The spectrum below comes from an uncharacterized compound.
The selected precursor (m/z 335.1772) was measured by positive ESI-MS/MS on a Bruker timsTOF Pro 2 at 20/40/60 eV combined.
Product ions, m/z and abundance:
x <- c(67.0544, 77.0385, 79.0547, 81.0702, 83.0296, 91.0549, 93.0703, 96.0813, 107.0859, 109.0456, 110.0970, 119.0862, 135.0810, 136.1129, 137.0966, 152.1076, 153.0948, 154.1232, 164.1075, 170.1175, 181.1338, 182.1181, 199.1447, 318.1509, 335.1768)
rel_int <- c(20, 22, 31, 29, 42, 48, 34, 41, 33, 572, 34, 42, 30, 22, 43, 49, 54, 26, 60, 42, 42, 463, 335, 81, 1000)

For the [M+H]+ case the neutral comes to 335.1772 - 1.0073 = 334.1699 Da.
Of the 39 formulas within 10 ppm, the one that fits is C18H23FN2O3 (+2.0 ppm, RDBE 8).
Explaining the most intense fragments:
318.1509 C18H21FNO3+, loss of ammonia (H3N)
199.1447 C10H19N2O2+, loss of C8H5FO
182.1181 C10H16NO2+, loss of C8H8FNO
181.1338 C10H17N2O+, loss of C8H7FO2
170.1175 C9H16NO2+, loss of C9H8FNO
164.1075 C10H14NO+, loss of C8H10FNO2
153.0948 C9H12FN+, loss of C9H12NO3
137.0966 C9H13O+, loss of C9H11FN2O2
109.0456 C7H6F+, loss of C11H18N2O3; fluorobenzyl
Portions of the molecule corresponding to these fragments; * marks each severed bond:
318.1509 *C(=O)C1CCOC1C1CCN(C(=O)Cc2ccc(F)cc2)CC1
199.1447 *N1CCC(C2OCCC2C(N)=O)CC1
109.0456 *Cc1ccc(F)cc1
Annotated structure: (2R,3S)-2-{1-[2-(4-fluorophenyl)acetyl]piperidin-4-yl}oxolane-3-carboxamide (C18H23FN2O3), NC(=O)C1CCOC1C1CCN(C(=O)Cc2ccc(F)cc2)CC1
FYI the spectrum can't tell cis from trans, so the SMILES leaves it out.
